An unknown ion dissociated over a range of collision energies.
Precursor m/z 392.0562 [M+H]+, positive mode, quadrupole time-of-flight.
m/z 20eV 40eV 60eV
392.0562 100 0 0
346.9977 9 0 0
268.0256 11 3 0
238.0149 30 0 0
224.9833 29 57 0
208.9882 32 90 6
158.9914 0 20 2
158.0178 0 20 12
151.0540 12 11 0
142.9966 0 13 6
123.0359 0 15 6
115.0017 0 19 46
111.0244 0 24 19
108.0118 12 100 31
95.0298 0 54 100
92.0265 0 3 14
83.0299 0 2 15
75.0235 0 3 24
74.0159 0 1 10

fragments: 268.0256 C9H9F3NO3S+; 224.9833 C7H4F3O3S+; 151.0540 C4H11N2O2S+; 108.0118 C2H6NO2S+
formula: C11H16F3N3O5S2
smiles: CN(C)S(=O)(=O)NCCNS(=O)(=O)c1ccccc1OC(F)(F)F
